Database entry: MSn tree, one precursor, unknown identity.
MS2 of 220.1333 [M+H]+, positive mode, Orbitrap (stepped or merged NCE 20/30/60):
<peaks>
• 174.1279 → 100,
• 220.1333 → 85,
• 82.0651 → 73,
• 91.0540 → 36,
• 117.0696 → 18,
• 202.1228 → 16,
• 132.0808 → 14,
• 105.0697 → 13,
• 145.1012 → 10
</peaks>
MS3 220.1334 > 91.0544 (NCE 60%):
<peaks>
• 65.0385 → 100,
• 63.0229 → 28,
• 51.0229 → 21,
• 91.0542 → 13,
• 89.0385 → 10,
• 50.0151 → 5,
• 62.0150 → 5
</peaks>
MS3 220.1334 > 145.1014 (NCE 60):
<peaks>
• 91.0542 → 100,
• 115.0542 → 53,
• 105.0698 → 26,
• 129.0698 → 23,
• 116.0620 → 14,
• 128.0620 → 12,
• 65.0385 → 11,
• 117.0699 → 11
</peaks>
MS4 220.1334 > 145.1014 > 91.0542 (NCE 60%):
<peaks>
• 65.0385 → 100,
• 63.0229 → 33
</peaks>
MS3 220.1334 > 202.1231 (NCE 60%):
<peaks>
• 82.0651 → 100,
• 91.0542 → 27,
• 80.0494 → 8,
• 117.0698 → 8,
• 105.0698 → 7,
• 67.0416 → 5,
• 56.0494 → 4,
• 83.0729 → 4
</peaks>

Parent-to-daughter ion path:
C13H18NO2+ -(C6H11NO2)-> C7H7+
C13H18NO2+ -(C2H5NO2)-> C11H13+ -(C4H6)-> C7H7+
C13H18NO2+ -(H2O)-> C13H16NO+
Formula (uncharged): C13H17NO2. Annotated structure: O=C(O)C(c1ccccc1)C1CCNCC1. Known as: a-Phenyl-4-piperidineacetic acid.
